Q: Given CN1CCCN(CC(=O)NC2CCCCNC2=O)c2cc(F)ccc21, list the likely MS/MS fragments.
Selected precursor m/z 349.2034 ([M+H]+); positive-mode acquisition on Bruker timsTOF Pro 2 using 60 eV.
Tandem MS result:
-----
177.083  9 (C10H10FN2+)
165.083  100 (C9H10FN2+)
163.068  6 (C9H8FN2+)
151.067  17 (C8H8FN2+)
150.061  11 (C8H7FN2+)
149.053  3 (C8H6FN2+)
124.056  8 (C7H7FN+)
-----
CCS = 185.3
